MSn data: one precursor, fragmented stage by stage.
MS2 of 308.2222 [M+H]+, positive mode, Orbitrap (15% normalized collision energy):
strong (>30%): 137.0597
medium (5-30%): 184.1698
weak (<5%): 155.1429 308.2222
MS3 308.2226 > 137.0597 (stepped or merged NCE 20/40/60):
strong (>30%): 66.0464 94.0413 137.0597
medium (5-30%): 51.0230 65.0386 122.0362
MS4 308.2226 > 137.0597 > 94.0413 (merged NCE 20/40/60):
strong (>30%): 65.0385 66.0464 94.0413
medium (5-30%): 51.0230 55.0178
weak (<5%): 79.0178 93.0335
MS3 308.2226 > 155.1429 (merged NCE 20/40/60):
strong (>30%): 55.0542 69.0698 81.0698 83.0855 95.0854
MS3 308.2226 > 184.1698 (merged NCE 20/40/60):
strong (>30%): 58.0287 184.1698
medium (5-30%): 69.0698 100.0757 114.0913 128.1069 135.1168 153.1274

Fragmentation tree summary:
C18H30NO3+ -(C10H21NO)-> C8H9O2+ -(C2H3O)-> C6H6O+
C18H30NO3+ -(C8H11NO2)-> C10H19O+
C18H30NO3+ -(C7H8O2)-> C11H22NO+
Question: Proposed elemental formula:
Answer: C18H29NO3
Question: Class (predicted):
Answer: Phenols / Methoxyphenols
Question: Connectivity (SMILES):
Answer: COc1cc(CNC(=O)CCCCCCC(C)C)ccc1O
Question: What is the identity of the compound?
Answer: Dihydrocapsaicin
